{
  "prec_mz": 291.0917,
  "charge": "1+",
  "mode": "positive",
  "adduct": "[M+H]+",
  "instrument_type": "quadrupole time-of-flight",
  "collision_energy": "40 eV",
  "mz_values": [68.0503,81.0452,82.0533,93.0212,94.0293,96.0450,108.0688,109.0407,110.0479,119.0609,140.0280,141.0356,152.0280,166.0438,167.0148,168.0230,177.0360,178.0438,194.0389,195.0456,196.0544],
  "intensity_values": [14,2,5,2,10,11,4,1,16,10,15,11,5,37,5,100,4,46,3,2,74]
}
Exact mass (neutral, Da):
290.0837
Annotate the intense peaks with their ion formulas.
196.0544 C8H10N3OS+, 178.0438 C8H8N3S+, 168.0230 C6H6N3OS+, 166.0438 C7H8N3S+, 140.0280 C5H6N3S+
From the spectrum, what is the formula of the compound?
C13H14N4O2S
Groups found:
thioether, furan
Resolved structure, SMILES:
CCn1c(SCc2conc2C)nnc1-c1ccco1
